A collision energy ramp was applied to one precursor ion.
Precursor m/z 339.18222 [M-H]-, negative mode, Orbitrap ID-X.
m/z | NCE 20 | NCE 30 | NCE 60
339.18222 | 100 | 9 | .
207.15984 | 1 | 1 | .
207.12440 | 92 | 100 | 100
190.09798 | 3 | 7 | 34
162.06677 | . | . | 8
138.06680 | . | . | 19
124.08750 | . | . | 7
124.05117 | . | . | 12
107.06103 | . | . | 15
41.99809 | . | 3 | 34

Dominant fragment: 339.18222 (C19H23N4O2-) at low energy, 207.12440 (C10H15N4O-) at high energy.
What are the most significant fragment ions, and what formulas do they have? 207.12440 C10H15N4O-, 190.09798 C10H12N3O-, 138.06680 C6H8N3O-, 124.05117 C5H6N3O-, 107.06103 C6H7N2-, 41.99809 CNO-. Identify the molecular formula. C19H24N4O2. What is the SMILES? Cc1ccc(CC(=O)NC2CCCN(c3nc(C)cc(=O)[nH]3)C2)cc1.
